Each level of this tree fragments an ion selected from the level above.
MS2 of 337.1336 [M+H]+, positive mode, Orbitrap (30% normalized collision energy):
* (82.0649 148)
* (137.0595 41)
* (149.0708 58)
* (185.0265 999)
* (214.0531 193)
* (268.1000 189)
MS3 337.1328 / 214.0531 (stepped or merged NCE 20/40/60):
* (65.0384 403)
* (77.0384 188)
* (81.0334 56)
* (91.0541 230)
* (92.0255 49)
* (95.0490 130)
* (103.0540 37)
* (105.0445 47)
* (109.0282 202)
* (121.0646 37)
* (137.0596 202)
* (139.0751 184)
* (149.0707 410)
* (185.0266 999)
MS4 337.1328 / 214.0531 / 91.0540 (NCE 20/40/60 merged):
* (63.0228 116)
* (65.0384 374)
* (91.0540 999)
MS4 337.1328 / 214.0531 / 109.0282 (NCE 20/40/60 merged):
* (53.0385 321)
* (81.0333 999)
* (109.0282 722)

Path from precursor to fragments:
C15H21N4O3S+, minus C6H9N3 gives C9H12NO3S+, minus C2H5NO3S gives C7H7+
Neutral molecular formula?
C15H20N4O3S
Annotated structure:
CCOc1ccc(S(=O)(=O)N2CCC(n3ccnn3)CC2)cc1
